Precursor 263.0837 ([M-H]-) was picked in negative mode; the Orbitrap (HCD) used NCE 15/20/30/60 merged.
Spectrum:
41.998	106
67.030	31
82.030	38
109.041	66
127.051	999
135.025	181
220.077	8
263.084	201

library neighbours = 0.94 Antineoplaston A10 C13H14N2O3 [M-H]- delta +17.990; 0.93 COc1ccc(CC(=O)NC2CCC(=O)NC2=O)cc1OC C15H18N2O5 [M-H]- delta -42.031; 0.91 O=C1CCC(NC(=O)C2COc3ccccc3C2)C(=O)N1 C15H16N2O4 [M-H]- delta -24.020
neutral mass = 264.0910
formula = C13H13FN2O3
fragments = 135.025 C8H4FO-; 127.051 C5H7N2O2-; 41.998 CNO-
groups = amide; imide; benzene ring; aryl fluoride
smiles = O=C1CCC(NC(=O)Cc2ccc(F)cc2)C(=O)N1
